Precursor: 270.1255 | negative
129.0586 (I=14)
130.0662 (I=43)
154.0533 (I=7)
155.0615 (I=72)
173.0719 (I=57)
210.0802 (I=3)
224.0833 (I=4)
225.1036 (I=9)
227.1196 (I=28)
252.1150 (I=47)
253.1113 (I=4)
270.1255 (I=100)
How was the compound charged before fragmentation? [M-H]-. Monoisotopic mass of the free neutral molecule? 271.1321. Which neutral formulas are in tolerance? C15H17N3O2 (+2.6 ppm), C13H22NO3P (-3.5 ppm), C7H21N5O4S (+5.0 ppm), C12H21N3O2S (-9.9 ppm); 19 CHNOPSFCl formulas within 10 ppm. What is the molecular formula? C15H17N3O2. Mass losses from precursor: H2O (water) to 252.1150, CHNO (isocyanic acid) to 227.1196, CH3NO (formamide (or NH3 + CO)) to 225.1036. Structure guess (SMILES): Cc1ccc2[nH]c(C(=O)N3CCCC3C(N)=O)cc2c1. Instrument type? Bruker timsTOF Pro 2. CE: stepped 20/40/60 eV. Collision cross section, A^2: 165.3.
